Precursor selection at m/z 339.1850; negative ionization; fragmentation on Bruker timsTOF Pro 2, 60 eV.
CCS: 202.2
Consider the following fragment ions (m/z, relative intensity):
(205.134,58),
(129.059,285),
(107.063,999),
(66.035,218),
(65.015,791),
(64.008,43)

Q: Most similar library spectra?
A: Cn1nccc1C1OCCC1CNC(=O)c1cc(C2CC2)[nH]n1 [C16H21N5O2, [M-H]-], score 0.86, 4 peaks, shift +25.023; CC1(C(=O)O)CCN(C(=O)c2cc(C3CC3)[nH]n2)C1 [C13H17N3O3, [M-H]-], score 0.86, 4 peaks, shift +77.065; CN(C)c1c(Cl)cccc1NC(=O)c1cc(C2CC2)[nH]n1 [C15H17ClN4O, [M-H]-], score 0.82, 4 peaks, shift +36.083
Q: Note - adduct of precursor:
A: [M-H]-
Q: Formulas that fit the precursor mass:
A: C17H34Cl2O2 (-3.8 ppm), C13H30Cl2N6 (+4.0 ppm), C19H24N4O2 (+6.9 ppm), C11H23F3N8O (-7.1 ppm), C9H22F2N10O2 (+8.1 ppm); 35 CHNOPSFCl formulas within 10 ppm
Q: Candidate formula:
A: C19H24N4O2
Q: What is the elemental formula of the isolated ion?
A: C19H23N4O2-
Q: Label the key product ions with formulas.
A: 129.059 C9H7N-, 107.063 C6H7N2-, 65.015 C3HN2-
Q: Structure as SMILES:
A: O=C(Nc1ccc(CCN2CCOCC2)cc1)c1cc(C2CC2)[nH]n1
Q: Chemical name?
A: 5-cyclopropyl-N-{4-[2-(morpholin-4-yl)ethyl]phenyl}-1H-pyrazole-3-carboxamide
